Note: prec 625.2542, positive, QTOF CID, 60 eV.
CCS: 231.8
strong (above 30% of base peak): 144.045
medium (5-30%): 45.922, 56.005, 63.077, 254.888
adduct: [2M+H]+
formula: C16H16N4O3
fragments: 144.045 C9H6NO+
smiles: O=C(NC1COCC1Oc1cn[nH]c1)c1cccc2cc[nH]c12
